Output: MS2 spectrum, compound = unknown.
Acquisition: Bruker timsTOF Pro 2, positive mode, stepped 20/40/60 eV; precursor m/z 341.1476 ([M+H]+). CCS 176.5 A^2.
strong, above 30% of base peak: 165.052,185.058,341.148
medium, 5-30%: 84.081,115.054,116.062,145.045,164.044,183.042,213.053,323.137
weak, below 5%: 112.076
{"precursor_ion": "C17H20F3N2O2+", "fragments": "323.137 C17H18F3N2O+, 213.053 C11H8F3O+, 185.058 C10H8F3+, 164.044 C10H6F2+, 145.045 C10H6F+, 116.062 C9H8+, 115.054 C9H7+, 84.081 C5H10N+", "formula": "C17H19F3N2O2", "smiles": "O=C1NCCCCC1NC(=O)C1(c2cccc(C(F)(F)F)c2)CC1"}
